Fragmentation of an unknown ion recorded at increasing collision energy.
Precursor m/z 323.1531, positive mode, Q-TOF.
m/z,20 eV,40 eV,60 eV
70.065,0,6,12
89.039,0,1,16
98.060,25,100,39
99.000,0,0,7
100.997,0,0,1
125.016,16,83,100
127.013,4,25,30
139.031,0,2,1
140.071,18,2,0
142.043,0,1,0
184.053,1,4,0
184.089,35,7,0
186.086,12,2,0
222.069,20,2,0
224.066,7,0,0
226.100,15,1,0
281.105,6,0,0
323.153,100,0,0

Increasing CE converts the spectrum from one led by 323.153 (C17H24ClN2O2+) to one led by 125.016 (C7H6Cl+).
What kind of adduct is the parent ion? [M+H]+. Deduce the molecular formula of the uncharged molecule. C17H23ClN2O2. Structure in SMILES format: CC(C)N(Cc1cccc(Cl)c1)C(=O)CC1CCCC(=O)N1. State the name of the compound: N-[(3-chlorophenyl)methyl]-2-(6-oxopiperidin-2-yl)-N-(propan-2-yl)acetamide.
